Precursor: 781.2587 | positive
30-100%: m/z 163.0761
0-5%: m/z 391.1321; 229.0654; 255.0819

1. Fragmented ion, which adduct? [2M+H]+
2. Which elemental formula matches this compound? C19H22N2O5S
3. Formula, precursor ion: C38H45N4O10S2+
4. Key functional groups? amide; sulfonamide; benzene ring
5. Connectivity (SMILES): Cc1cc(C(=O)NC(C)c2ccc3c(c2)OCCO3)cc(S(N)(=O)=O)c1C
6. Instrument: Bruker timsTOF Pro 2
7. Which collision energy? 40 eV
8. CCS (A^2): 275.9
